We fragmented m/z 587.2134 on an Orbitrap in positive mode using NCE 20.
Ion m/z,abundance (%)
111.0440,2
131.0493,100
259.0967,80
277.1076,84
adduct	[M+H]+
neutral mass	586.2050
formula	C30H34O12
precursor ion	C30H35O12+
fragments	277.1076 C15H17O5+, 259.0967 C15H15O4+, 131.0493 C9H7O+
class	Cinnamic acid esters
groups	ester; alcohol; glycoside; benzene ring
smiles	CC1OC(OCC2OC(OC(=O)C=Cc3ccccc3)C(O)C(O)C2O)C(OC(=O)C=Cc2ccccc2)C(O)C1O
